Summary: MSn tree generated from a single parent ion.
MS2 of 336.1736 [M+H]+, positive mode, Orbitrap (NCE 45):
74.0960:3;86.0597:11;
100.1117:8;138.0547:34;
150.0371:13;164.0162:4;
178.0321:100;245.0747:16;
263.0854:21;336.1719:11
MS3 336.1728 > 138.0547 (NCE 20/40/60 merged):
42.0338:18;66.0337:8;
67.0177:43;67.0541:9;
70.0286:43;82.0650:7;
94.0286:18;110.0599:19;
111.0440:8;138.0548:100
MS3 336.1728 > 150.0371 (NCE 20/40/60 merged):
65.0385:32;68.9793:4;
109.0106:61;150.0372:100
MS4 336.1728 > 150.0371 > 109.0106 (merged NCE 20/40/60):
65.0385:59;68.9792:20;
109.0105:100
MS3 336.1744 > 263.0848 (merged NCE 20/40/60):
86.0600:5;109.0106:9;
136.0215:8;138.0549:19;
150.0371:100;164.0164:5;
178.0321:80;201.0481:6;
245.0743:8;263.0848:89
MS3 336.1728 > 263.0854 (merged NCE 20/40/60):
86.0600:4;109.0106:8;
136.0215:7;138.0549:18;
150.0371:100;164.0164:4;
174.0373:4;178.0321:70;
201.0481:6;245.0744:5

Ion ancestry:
C17H26N3O2S+ -(C10H18N2S)-> C7H8NO2+
C17H26N3O2S+ -(C9H18N2O2)-> C8H8NS+ -(C2H3N)-> C6H5S+
C17H26N3O2S+ -(C4H11N)-> C13H15N2O2S+
C17H26N3O2S+ -(C4H11N)-> C13H15N2O2S+
- Formula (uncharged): C17H25N3O2S
- Top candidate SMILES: CCN(CC)CCNC(=O)CC1CSc2ccccc2NC1=O
